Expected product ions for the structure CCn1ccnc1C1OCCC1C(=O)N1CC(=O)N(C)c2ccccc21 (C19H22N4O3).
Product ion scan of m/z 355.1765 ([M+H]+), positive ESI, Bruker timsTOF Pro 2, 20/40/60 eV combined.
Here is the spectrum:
strong (>30%): 193.098 355.177
medium (5-30%): 97.029 97.076 119.061 123.056 125.072 133.076 161.072 163.087 175.087 241.098
